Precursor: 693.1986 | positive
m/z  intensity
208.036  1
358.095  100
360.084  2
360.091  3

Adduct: [2M+Na]+
Formula: C14H17N5O3S
Precursor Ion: C28H34N10NaO6S2+
Rdbe: 9
Instrument: Bruker timsTOF Pro 2
Collision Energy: stepped 20/40/60 eV
Ccs: 241.9
